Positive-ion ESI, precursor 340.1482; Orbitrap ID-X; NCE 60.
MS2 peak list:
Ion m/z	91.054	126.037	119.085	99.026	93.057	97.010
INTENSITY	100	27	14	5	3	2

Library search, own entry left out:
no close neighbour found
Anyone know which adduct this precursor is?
[M+H]+
Monoisotopic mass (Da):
339.1405
Which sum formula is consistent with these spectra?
C19H21N3OS
What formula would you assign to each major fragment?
126.037 C6H8NS+; 119.085 C9H11+; 99.026 C5H7S+; 91.054 C7H7+
What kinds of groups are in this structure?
amide; benzene ring; thiophene; pyrazole
Structure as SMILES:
CCC(C(=O)NCC(c1ccsc1)n1cccn1)c1ccccc1
